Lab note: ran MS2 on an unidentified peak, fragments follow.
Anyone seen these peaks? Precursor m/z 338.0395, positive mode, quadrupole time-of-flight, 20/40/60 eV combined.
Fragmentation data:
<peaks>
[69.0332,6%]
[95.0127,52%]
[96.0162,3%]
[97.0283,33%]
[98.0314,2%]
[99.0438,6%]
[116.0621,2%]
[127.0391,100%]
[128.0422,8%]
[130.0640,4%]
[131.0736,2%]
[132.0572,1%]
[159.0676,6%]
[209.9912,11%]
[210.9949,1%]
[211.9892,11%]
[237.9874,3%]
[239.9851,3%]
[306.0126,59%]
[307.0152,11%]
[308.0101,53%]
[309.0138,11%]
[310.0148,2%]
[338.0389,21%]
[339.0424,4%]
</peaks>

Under [M+H]+, neutral M equals 338.0395 - 1.0073 = 337.0322 Da.
The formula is C15H16BrNO3 (+2.6 ppm, RDBE 8).
My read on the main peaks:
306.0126 C14H13BrNO2+, loss of methanol (CH4O)
209.9912 C9H9BrN+, loss of C6H8O3
127.0391 C6H7O3+, loss of C9H10BrN
97.0283 C5H5O2+, loss of C10H12BrNO
95.0127 C5H3O2+, loss of C10H14BrNO
Structural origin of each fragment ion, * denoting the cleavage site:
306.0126 *C(=O)C1(C(=O)N2CCc3cccc(Br)c3C2)CC1
209.9912 *N1CCc2cccc(Br)c2C1
127.0391 *C(=O)C1(C(=O)OC)CC1
97.0283 *C1(C(=O)OC)CC1
Assigned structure COC(=O)C1(C(=O)N2CCc3cccc(Br)c3C2)CC1; molecular formula C15H16BrNO3.
